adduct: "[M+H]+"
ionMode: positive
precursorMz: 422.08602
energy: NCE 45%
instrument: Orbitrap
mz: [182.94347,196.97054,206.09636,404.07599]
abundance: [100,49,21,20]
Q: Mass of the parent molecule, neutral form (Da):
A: 421.0790
Q: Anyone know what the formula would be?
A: C22H20BrN3O
Q: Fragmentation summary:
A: 404.07599 C22H19BrN3+, 206.09636 C15H12N+, 196.97054 C7H6BrN2+, 182.94347 C7H4BrO+
Q: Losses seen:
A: H2O (water) to 404.07599
Q: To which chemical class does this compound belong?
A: Dihydroisoquinolines
Q: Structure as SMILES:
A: CC1(C)Cc2c(ccc3ccccc23)C(NNC(=O)c2ccc(Br)cc2)=N1
Q: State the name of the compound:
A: 4-bromo-N'-(2,2-dimethyl-1,2-dihydrobenzo[f]isoquinolin-4-yl)benzohydrazide
